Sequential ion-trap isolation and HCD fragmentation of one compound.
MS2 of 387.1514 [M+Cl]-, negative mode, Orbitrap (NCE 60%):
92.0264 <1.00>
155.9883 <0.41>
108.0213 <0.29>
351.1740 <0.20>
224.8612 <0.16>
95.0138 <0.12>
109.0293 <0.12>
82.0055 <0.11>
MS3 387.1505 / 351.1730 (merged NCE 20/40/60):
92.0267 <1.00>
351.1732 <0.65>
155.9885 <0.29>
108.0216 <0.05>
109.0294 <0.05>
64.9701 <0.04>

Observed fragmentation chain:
C18H28ClN2O3S-, minus ClH gives C18H27N2O3S-
What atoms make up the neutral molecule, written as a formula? C18H28N2O3S
Structure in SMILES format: CC1CCN(CCC2CCCN2S(=O)(=O)c2cccc(O)c2)CC1
